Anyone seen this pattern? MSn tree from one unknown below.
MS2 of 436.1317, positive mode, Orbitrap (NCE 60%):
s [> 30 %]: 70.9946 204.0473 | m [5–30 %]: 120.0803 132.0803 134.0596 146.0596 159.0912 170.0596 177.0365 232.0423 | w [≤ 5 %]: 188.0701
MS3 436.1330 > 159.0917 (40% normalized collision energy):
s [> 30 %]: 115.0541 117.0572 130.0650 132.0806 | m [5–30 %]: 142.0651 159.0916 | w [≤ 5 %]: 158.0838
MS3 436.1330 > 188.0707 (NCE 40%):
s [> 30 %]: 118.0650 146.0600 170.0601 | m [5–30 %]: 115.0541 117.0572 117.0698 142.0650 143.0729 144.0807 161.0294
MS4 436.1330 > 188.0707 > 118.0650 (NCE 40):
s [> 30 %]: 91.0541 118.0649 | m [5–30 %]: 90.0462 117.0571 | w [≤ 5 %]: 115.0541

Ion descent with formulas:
C23H22N3O4S+ -(C13H11NO4S)-> C10H11N2+
C23H22N3O4S+ -(C12H12N2O2S)-> C11H10NO2+ -(C3H2O2)-> C8H8N+
{"adduct": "[M+H]+", "formula": "C23H21N3O4S", "smiles": "COc1ccc(-c2nc(CC(=O)NC(Cc3c[nH]c4ccccc34)C(=O)O)cs2)cc1"}
